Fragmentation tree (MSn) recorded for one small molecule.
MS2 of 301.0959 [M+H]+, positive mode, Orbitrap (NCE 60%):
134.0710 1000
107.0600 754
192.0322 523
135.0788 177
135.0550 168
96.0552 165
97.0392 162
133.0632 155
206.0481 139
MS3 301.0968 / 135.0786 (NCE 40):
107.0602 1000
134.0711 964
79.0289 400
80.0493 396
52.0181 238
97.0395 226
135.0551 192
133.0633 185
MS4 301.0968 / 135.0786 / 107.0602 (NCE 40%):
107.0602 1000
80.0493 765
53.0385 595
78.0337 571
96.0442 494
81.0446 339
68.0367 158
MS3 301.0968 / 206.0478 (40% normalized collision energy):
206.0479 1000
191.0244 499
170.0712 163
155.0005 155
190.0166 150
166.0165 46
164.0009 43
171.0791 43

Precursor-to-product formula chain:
C14H14ClN6+, minus C7H5ClN3 gives C7H9N3+, minus CH2N gives C6H7N2+
C14H14ClN6+, minus C4H5N3 gives C10H9ClN3+
Empirical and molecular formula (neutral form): C14H13ClN6. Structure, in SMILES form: CN(c1ncc(C#N)cc1Cl)C1CN(c2cnccn2)C1.
